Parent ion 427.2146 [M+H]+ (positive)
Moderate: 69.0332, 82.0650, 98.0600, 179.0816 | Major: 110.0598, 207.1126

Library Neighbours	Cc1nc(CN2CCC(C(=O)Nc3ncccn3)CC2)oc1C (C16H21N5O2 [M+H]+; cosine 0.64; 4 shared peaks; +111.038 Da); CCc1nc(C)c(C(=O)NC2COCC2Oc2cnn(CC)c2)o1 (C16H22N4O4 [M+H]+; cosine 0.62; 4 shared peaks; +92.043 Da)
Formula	C23H27FN4O3
Groups	alcohol; tertiary amine; benzene ring; piperidine; pyrimidine; aryl fluoride
Smiles	Cc1nc2n(c(=O)c1CCN1CCC(c3noc4cc(F)ccc34)CC1)CCCC2O
Name	Paliperidone
Instrument	Orbitrap ID-X
Collision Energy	NCE 60
